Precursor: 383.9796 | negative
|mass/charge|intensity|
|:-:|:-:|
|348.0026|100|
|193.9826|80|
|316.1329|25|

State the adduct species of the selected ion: [M+Cl]-
Formula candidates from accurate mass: C12H10ClF2N3O3S (+0.7 ppm), C8F5N9O2 (+2.0 ppm), C15H12ClN3OS2 (-2.4 ppm); 58 CHNOPSFCl formulas within 5 ppm
Formula: C15H12ClN3OS2
Neutral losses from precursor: ClH (hydrogen chloride) to 348.0026
Contained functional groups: amide, thioether, benzene ring, pyridine, thiazole, aryl chloride
Structure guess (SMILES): CC(=O)Nc1nc(CSc2ccnc3cc(Cl)ccc23)cs1
Which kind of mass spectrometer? Orbitrap ID-X
CE: NCE 15
